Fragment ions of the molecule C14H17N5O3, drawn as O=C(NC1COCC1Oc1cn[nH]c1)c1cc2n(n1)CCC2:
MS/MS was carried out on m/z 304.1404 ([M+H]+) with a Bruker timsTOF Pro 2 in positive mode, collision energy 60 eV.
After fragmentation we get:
HIGH, above 30% of base peak | 135.0562 [C7H7N2O+]
MID, 5-30% | 77.0393, 134.0720 [C7H8N3+]
LOW, below 5% | 79.0189
